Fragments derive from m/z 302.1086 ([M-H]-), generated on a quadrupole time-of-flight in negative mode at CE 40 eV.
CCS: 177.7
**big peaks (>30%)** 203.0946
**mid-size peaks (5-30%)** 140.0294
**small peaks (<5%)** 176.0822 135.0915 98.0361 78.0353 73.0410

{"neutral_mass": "303.1154", "formula": "C14H17N5OS", "smiles": "CC(c1cccnc1)N(C)C(=O)Nc1nc(C2CC2)ns1", "name": "3-(3-cyclopropyl-1,2,4-thiadiazol-5-yl)-1-methyl-1-[1-(pyridin-3-yl)ethyl]urea"}
